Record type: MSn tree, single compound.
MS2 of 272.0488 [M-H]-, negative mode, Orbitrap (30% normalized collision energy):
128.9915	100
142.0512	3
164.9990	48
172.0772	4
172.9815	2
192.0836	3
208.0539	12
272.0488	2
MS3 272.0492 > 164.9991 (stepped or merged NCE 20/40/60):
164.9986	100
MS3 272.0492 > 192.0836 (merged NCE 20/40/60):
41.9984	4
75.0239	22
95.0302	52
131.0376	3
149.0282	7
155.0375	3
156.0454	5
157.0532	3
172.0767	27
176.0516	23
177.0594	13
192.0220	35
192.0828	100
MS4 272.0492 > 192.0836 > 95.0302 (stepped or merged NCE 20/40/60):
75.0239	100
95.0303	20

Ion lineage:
C12H12ClFNO3- -(CHClO2)-> C11H11FNO- -(C5H7NO)-> C6H4F-
What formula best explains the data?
C12H13ClFNO3
Q: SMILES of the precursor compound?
CC(C)C(NC(=O)c1cc(Cl)ccc1F)C(=O)O
